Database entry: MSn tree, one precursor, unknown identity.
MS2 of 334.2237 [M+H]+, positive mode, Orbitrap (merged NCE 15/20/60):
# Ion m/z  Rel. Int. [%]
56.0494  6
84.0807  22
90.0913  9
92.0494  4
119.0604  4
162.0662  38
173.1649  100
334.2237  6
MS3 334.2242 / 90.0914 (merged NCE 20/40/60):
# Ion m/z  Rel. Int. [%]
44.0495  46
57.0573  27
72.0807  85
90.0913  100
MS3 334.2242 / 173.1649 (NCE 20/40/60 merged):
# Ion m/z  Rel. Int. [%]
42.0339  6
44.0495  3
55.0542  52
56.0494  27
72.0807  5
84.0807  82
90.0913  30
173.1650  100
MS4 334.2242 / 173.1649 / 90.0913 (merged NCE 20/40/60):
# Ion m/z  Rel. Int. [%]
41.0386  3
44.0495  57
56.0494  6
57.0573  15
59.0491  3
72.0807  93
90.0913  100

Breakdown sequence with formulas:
C17H28N5O2+, minus C13H16N4O gives C4H12NO+
C17H28N5O2+, minus C8H7N3O gives C9H21N2O+, minus C5H9N gives C4H12NO+
Q: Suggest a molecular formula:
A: C17H27N5O2
Q: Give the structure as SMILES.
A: n1nc(NC(=O)N2CCC(N(C)CCCO)CC2)ccc1C1CC1
